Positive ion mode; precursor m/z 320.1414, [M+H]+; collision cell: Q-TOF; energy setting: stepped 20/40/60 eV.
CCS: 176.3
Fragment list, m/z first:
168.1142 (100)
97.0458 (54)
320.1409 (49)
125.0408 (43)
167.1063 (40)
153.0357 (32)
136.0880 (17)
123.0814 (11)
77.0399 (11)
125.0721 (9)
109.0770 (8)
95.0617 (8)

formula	C16H18FN3O3
name	2-(4-fluorophenyl)-2-[2-(1-methyl-1H-pyrazol-4-yl)morpholin-4-yl]acetic acid
smiles	C(=O)(O)C(c1ccc(F)cc1)N1CCOC(c2cnn(C)c2)C1
